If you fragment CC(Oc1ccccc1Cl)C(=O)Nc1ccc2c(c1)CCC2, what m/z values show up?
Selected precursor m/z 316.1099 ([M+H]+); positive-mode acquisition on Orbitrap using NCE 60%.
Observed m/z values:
ions = [(91.054,0.17,"C7H7+"),(115.054,0.05,"C9H7+"),(117.070,0.20,"C9H9+"),(120.057,0.04),(128.062,0.08),(131.073,0.04,"C9H9N+"),(131.085,0.09),(132.081,0.57,"C9H10N+"),(133.088,0.38,"C9H11N+"),(134.096,0.10,"C9H12N+"),(143.085,0.23),(145.101,0.43),(155.025,0.09,"C8H8ClO+"),(160.076,0.33,"C10H10NO+"),(160.112,1.00,"C11H14N+"),(188.107,0.12,"C12H14NO+")]
